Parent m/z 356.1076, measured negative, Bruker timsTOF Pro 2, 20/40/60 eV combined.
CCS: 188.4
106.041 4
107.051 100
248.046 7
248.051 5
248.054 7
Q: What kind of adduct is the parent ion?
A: [M-H]-
Q: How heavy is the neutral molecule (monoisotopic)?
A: 357.1147
Q: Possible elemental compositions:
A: C18H19N3O3S (+0.5 ppm), C15H18ClF2N5O (-5.4 ppm), C20H17F2NO3 (-7.8 ppm); 83 CHNOPSFCl formulas within 10 ppm
Q: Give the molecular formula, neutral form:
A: C18H19N3O3S
Q: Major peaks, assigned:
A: 248.051 C11H10N3O2S-; 107.051 C7H7O-; 106.041 C5H4N3-
Q: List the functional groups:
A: amide; benzene ring; thiophene
Q: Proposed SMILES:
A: Cc1ccccc1OCCNC(=O)CCc1nnc(-c2ccsc2)o1
